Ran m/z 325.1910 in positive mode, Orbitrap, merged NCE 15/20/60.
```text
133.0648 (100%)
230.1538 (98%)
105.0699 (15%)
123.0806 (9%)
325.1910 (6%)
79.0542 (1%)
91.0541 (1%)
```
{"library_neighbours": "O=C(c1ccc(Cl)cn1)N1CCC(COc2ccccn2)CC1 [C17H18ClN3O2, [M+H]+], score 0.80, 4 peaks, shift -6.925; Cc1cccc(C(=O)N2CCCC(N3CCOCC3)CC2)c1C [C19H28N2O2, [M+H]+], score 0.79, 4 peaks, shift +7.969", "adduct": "[M+H]+", "candidate_formulas": "C20H24N2O2 (-0.2 ppm), C11H26FN6O2P (-0.5 ppm), C10H22F2N8O2 (+1.1 ppm), C15H27F3N2S (-3.0 ppm); 13 CHNOPSFCl formulas within 5 ppm", "formula": "C20H24N2O2", "fragments": "230.1538 C15H20NO+; 133.0648 C9H9O+; 105.0699 C8H9+", "smiles": "Cc1ccc(C)c(C(=O)N2CCCC(COc3ccncc3)C2)c1"}
